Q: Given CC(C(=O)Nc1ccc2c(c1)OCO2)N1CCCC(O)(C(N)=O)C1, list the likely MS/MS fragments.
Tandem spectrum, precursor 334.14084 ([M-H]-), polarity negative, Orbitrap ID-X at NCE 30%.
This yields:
strong (>30%): 136.03993 [C7H6NO2-] 192.06621 [C10H10NO3-] 197.09267 [C9H13N2O3-] 289.11914 [C15H17N2O4-] 334.14069 [C16H20N3O5-]
medium (5-30%): 41.99811 [CNO-] 55.01846 [C3H3O-] 96.04504 [C5H6NO-] 108.04514 [C6H6NO-] 152.07121 [C8H10NO2-] 153.10288 [C8H13N2O-] 164.03493 [C8H6NO3-] 169.09781 [C8H13N2O2-]
weak (<5%): 134.02432 [C7H4NO2-] 154.08693 [C8H12NO2-] 316.13022 [C16H18N3O4-]
